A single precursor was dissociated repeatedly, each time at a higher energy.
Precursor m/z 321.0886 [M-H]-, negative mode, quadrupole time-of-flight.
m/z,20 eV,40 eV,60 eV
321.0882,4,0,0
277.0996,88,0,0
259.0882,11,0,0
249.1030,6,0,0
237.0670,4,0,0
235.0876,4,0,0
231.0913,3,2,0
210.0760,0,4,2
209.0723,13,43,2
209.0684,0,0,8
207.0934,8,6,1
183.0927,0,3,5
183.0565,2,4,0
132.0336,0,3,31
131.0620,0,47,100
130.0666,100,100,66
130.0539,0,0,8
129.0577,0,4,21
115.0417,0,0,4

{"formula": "C18H14N2O4", "smiles": "c1(NC(=O)c2cc(C(=O)O)co2)ccccc1Nc1ccccc1"}
